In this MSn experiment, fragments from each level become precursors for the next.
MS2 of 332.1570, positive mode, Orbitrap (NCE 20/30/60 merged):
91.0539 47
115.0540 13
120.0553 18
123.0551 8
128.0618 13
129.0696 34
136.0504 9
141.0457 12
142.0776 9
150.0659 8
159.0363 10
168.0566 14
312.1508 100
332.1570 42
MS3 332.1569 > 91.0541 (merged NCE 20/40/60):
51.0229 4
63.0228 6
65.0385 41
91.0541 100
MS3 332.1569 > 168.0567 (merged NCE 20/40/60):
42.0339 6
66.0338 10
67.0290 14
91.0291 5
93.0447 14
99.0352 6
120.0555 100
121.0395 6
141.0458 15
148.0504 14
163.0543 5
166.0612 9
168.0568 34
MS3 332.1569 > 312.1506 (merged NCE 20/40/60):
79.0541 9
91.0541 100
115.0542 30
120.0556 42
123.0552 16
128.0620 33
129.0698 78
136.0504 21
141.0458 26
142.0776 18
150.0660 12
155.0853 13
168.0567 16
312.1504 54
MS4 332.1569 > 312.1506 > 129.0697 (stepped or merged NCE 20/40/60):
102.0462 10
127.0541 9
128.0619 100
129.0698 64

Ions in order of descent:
C18H20F2N3O+ -(C11H13F2N3O)-> C7H7+
C18H20F2N3O+ -(C11H13F)-> C7H7FN3O+
C18H20F2N3O+ -(FH)-> C18H19FN3O+ -(C8H10FN3O)-> C10H9+
- Note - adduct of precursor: [M+H]+
- So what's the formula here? C18H19F2N3O
- Best-matching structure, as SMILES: Cn1cc(C(=O)N2CC3(CC(c4ccccc4)C3)C2)c(C(F)F)n1
